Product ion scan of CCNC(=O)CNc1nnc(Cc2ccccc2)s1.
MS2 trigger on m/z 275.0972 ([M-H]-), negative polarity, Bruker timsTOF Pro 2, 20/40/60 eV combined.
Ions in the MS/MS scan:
30-100%: 241.1085 275.0981 [C13H15N4OS-] 126.0668 | 5-30%: 116.0511 158.0394 [C5H8N3OS-] 98.0360
